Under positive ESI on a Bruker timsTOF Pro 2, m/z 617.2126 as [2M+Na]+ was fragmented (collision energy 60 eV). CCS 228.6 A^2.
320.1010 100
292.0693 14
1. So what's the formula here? C16H15N3O3
2. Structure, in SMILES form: COc1ccccc1-c1noc(-c2coc(C3CCC3)n2)n1
